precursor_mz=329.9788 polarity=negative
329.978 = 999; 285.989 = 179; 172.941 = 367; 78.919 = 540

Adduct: [M-H]-
Formula: C12H11BrFNO4
Precursor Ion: C12H10BrFNO4-
Rdbe: 7
Groups: carboxylic acid; amide; benzene ring; morpholine; aryl fluoride; aryl bromide
Smiles: O=C(O)C1CN(C(=O)c2cc(Br)ccc2F)CCO1
Instrument: Bruker timsTOF Pro 2
Collision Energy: 20/40/60 eV combined
Ccs: 162.2
